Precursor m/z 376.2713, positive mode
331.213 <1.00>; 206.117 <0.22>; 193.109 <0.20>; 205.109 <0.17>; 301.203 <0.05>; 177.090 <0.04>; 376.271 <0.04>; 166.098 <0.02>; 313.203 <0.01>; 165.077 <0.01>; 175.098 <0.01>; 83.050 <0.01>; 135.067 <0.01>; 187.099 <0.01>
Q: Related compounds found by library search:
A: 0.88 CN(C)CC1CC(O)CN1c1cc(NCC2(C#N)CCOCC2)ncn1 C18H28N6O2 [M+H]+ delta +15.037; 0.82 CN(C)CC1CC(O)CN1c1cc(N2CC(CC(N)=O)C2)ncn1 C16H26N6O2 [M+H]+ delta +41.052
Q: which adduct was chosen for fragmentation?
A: [M+H]+
Q: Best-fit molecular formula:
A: C20H33N5O2
Q: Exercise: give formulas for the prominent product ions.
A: 331.213 C18H27N4O2+; 301.203 C17H25N4O+; 205.109 C10H13N4O+; 193.109 C9H13N4O+
Q: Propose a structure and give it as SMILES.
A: CN(C)CC1CC(O)CN1c1cc(NCC(C)(C)C2=CCOCC2)ncn1
Q: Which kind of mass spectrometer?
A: Bruker timsTOF Pro 2
Q: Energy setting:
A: 40 eV
Q: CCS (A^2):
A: 199.2
